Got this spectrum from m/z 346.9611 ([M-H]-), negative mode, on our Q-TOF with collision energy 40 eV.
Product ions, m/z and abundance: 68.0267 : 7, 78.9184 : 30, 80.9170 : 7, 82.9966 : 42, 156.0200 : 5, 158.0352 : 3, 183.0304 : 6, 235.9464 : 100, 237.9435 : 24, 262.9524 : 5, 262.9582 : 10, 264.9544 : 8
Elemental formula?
C13H9BrN4OS
Annotated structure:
O=C(Nc1cc(Br)ccc1-n1cncn1)c1cccs1
